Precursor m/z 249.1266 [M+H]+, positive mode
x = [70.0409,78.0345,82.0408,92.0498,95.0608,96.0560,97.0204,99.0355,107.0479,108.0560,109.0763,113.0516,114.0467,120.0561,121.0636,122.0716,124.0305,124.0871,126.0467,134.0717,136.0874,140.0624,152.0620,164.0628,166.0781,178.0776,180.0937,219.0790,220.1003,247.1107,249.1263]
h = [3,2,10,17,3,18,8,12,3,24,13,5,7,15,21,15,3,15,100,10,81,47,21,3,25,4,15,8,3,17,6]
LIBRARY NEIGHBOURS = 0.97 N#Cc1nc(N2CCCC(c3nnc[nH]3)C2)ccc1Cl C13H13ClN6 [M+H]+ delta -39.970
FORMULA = C11H13FN6
FRAGMENTS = 166.0781 C8H9FN3+; 152.0620 C7H7FN3+; 140.0624 C6H7FN3+; 136.0874 C7H10N3+; 126.0467 C5H5FN3+; 122.0716 C6H8N3+; 108.0560 C5H6N3+; 96.0560 C4H6N3+
SMILES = Fc1cnc(N2CCCC(c3nnc[nH]3)C2)nc1
INSTRUMENT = Bruker timsTOF Pro 2
COLLISION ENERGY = 40 eV
CCS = 149.9
